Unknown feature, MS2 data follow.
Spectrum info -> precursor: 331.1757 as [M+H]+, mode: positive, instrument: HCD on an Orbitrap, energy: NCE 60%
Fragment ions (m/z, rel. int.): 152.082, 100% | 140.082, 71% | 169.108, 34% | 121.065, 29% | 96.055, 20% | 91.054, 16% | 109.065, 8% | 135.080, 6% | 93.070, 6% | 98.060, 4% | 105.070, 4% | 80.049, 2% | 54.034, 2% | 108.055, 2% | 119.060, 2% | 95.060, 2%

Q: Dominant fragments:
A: 169.108 C7H13N4O+, 152.082 C7H10N3O+, 140.082 C6H10N3O+
Q: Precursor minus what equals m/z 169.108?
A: C10H10O2
Q: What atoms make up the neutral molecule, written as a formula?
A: C17H22N4O3
Q: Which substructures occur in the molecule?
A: amide, methoxy, benzene ring
Q: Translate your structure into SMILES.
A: c1ccc(OC)c(CCC(=O)NCc2nnc3n2CCOCC3)c1
